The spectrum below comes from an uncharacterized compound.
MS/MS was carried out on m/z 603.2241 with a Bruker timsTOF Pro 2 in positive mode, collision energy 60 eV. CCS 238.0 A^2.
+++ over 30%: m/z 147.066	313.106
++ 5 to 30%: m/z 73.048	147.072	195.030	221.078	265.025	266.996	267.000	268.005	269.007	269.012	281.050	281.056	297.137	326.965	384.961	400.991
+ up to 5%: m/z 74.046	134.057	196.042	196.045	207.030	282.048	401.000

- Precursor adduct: [2M+Na]+
- From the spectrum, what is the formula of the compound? C14H15FN4O2
- Propose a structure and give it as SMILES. O=C(c1ncn(-c2ccccc2)n1)N1CC(F)CC1CO
